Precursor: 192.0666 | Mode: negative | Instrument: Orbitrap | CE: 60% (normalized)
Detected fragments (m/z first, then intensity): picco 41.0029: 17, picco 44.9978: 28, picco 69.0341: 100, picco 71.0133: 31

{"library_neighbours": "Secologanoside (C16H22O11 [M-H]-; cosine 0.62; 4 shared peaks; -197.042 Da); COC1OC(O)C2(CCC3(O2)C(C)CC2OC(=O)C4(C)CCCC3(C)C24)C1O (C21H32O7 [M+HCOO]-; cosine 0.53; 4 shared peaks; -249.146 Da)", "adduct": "[M-H]-", "formula": "C10H11NO3", "smiles": "c1ccncc1C1(O)CC(C(=O)O)C1"}
